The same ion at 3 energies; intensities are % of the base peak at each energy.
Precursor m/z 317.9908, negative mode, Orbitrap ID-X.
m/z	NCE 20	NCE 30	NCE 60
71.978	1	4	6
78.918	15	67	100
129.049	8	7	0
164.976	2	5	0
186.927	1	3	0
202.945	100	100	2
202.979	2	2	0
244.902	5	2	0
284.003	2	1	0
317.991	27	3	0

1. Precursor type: [M-H]-
2. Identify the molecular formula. C10H14BrN3O2S
3. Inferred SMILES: CC(C)CNC(=S)NNC(=O)c1ccc(Br)o1
